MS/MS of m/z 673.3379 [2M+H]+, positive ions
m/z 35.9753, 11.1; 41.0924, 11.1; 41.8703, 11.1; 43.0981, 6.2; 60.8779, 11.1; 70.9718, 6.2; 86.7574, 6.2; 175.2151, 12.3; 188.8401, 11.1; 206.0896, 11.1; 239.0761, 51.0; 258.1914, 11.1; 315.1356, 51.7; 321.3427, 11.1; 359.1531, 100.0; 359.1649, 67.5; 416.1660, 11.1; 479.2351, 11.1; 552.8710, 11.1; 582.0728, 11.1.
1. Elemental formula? C18H22F2N2O2
2. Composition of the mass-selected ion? C36H45F4N4O4+
3. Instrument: Bruker timsTOF Pro 2
4. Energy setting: 60 eV
5. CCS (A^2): 248.4
